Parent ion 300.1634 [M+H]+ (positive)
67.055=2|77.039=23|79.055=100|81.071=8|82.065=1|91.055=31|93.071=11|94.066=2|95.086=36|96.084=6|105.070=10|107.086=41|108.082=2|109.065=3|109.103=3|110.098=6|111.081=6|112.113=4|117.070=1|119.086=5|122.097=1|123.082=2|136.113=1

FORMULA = C15H25NO3S
FRAGMENTS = 107.086 C8H11+, 105.070 C8H9+, 95.086 C7H11+, 93.071 C7H9+, 91.055 C7H7+, 81.071 C6H9+, 79.055 C6H7+, 77.039 C6H5+
SMILES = CC1=C(C)CN(S(=O)(=O)CC2CCC3(CCC3)O2)CC1
NAME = 4,5-dimethyl-1-({5-oxaspiro[3.4]octan-6-yl}methanesulfonyl)-1,2,3,6-tetrahydropyridine
INSTRUMENT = Bruker timsTOF Pro 2
COLLISION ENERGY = 40 eV
CCS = 163.9
